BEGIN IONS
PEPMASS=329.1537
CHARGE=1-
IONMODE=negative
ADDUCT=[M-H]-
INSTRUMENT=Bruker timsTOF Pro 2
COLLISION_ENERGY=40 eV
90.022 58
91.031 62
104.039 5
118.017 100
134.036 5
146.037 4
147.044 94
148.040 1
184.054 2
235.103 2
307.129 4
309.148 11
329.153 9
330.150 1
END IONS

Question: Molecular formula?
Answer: C16H19FN6O
Question: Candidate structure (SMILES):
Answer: Cn1cc(CN2CC(F)CC2CNC(=O)c2cc(C#N)c[nH]2)cn1
